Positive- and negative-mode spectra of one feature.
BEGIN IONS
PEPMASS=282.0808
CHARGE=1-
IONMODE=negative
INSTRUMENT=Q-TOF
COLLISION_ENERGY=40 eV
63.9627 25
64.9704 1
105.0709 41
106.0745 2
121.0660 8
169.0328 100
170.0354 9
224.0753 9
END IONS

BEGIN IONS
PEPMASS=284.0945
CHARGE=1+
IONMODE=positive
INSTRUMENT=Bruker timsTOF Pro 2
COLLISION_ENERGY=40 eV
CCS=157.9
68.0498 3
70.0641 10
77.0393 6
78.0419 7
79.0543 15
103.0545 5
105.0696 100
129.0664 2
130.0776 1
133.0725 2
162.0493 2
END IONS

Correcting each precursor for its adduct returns 283.0881 from 282.0808 as [M-H]-; 283.0872 from 284.0945 as [M+H]+.
{"formula": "C13H17NO4S", "fragments": "from the [M+H]+ precursor, 105.0696 C8H9+; 103.0545 C8H7+; 77.0393 C6H5+; 70.0641 C4H8N+; 68.0498 C4H6N+", "smiles": "C=CCN(CC(=O)O)S(=O)(=O)c1ccc(C)c(C)c1"}
